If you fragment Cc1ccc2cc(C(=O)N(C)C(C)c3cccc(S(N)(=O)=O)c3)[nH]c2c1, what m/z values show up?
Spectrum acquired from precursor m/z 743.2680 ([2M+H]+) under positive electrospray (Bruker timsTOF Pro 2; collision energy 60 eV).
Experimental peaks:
103.0546, 4; 105.0695, 2; 132.0814, 100; 158.0602, 19; 184.0436, 95; 189.1025, 40; 234.1279, 4
Collision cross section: 249.4
